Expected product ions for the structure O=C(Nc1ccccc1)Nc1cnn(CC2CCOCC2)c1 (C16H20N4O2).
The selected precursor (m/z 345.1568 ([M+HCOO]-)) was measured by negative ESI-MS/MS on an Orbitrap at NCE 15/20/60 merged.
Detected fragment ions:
mz,Relative
299.1505,100
92.0500,84
44.9977,19
108.0197,16
224.1032,12
180.1134,6
206.0926,2
